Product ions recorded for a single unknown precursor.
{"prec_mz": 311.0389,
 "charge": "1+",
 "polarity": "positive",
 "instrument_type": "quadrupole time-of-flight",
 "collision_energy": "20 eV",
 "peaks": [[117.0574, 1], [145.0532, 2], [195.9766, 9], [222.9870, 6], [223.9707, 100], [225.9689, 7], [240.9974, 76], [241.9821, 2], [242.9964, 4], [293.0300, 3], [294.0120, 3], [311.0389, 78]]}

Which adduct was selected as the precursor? [M+H]+. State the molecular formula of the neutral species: C13H15BrN2O2. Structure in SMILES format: C=CC(CO)NC(=O)c1cc(Br)cnc1C1CC1.
